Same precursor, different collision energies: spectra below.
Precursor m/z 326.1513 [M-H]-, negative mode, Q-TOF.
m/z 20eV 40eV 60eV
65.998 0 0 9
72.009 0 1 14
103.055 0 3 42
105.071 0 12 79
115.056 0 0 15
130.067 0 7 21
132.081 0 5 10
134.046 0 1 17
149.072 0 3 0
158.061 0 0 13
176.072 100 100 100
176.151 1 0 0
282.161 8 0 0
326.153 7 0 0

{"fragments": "176.072 C10H10NO2-, 158.061 C10H8NO-, 130.067 C9H8N-, 115.056 C9H7-, 105.071 C8H9-, 103.055 C8H7-, 72.009 C2H2NO2-", "formula": "C18H21N3O3", "smiles": "Cc1nn(C)c(C)c1CC(=O)N1Cc2ccccc2CC1C(=O)O"}
